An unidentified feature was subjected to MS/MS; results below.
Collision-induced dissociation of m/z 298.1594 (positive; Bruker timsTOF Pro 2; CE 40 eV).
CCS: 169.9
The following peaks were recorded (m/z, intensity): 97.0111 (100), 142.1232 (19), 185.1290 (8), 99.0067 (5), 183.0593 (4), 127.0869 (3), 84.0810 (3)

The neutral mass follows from [M+H]+ as 298.1594 - 1.0073 = 297.1521 Da.
10 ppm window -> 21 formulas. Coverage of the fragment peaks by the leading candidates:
C14H23N3O2S +3.5 ppm, 100%
C11H22ClF2N5 -3.6 ppm, 88%
C13H25ClFNO3 +4.8 ppm, 88%
C11H21F2N3O4 +7.1 ppm, 97%
C9H21F2N7S -8.7 ppm, 91%
The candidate C14H23N3O2S wins on explained fragment intensity; error +3.5 ppm, RDBE 5.
Observed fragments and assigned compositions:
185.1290 C9H17N2O2+, loss of C5H7NS
183.0593 C8H11N2OS+, loss of C6H13NO
142.1232 C8H16NO+, loss of C6H8N2OS
127.0869 C6H11N2O+, loss of C8H13NOS
97.0111 C5H5S+, loss of C9H19N3O2
84.0810 C5H10N+, loss of C9H14N2O2S
Annotated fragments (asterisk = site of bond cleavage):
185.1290 *C(=O)NCCN1CC(C)OC(C)C1
183.0593 *CCNC(=O)NCc1cccs1
142.1232 *CCN1CC(C)OC(C)C1
97.0111 *Cc1cccs1
The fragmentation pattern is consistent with CC1CN(CCNC(=O)NCc2cccs2)CC(C)O1, formula C14H23N3O2S.
